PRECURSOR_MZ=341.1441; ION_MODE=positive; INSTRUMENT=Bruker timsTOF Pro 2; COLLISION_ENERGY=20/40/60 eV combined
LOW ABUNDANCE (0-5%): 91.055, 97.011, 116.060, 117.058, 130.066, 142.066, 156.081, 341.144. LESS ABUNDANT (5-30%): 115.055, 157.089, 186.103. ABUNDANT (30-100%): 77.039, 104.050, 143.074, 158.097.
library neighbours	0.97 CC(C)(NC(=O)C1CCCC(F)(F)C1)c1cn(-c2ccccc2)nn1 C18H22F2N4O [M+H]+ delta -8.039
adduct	[M+H]+
candidate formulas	C15H18F6N2 (-1.7 ppm), C18H20N4OS (+3.1 ppm), C10H21F5N4OS (+3.5 ppm), C10H19ClF2N8O (+8.8 ppm), C13H25ClN2O6 (-9.7 ppm); 60 CHNOPSFCl formulas within 10 ppm
formula	C18H20N4OS
fragments	186.103 C11H12N3+, 77.039 C6H5+
diagnostic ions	77.039 = phenyl
groups	amide; benzene ring; thiophene
smiles	CC(C)(NC(=O)CCc1cccs1)c1cn(-c2ccccc2)nn1
name	N-[2-(1-phenyl-1H-1,2,3-triazol-4-yl)propan-2-yl]-3-(thiophen-2-yl)propanamide
